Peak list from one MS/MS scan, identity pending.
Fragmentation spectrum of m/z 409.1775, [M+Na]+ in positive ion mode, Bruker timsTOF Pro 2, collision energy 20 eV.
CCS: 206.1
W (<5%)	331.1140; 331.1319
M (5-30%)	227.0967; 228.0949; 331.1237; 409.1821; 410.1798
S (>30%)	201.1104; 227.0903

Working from [M+Na]+: M = 409.1775 - 22.9892 = 386.1883 Da.
Mass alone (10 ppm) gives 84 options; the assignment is C19H26N6OS, error -1.6 ppm, RDBE 10.
Major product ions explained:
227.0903 C10H12N4NaO+, loss of C9H14N2S
201.1104 C9H14N4Na+, loss of C10H12N2OS
Rough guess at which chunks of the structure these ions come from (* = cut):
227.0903 *C(=O)NC1CCN(c2cccnn2)CC1
201.1104 *NC1CCN(c2cccnn2)CC1
All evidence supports C19H26N6OS with the connectivity CCC1CCc2nc(NC(=O)NC3CCN(c4cccnn4)CC3)sc2C1.
Isomers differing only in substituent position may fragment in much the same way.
